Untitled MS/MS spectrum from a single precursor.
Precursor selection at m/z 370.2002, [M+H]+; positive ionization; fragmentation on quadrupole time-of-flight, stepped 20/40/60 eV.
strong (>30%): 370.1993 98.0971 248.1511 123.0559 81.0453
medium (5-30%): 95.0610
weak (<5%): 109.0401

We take [M+H]+, so the intact neutral weighs 370.2002 - 1.0073 = 369.1929 Da.
48 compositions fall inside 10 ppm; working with C18H23N7O2 (+4.3 ppm; RDBE 11).
Product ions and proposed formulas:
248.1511 C12H18N5O+, loss of C6H6N2O
123.0559 C6H7N2O+, loss of C12H17N5O
98.0971 C6H12N+, loss of C12H12N6O2
95.0610 C5H7N2+, loss of C13H17N5O2
81.0453 C4H5N2+, loss of C14H19N5O2
Best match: C(Cc1c[nH]cn1)C(=O)N1CCCCCC1c1noc(-c2cnn(C)c2)n1 [C18H23N7O2]
